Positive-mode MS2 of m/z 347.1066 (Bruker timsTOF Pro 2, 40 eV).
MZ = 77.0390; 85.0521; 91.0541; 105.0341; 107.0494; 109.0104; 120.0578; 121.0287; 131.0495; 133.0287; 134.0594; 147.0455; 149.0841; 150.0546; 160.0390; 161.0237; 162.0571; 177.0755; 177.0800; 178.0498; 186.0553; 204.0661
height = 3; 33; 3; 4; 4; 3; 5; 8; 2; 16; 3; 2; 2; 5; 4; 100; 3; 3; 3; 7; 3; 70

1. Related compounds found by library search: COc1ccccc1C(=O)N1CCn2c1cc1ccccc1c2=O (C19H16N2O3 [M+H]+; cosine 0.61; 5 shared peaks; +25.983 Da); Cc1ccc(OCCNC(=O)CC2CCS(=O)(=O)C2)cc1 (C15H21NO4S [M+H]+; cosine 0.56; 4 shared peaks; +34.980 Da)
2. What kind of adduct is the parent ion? [M+H]+
3. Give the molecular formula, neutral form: C17H18N2O4S
4. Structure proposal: c1(S(=O)CCNC(=O)COc2cccc(C(N)=O)c2)ccccc1
5. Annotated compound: 3-({[2-(benzenesulfinyl)ethyl]carbamoyl}methoxy)benzamide
